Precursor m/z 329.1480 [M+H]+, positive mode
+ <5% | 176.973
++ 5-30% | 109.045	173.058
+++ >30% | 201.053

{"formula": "C16H19F3N2O2", "fragments": "201.053 C10H8F3O+, 173.058 C9H8F3+", "name": "(3S,4S)-4-methyl-1-[4-(3,3,3-trifluoropropyl)benzoyl]pyrrolidine-3-carboxamide", "smiles": "CC1CN(C(=O)c2ccc(CCC(F)(F)F)cc2)CC1C(N)=O", "instrument": "Bruker timsTOF Pro 2", "collision_energy": "40 eV", "ccs": "176.6"}
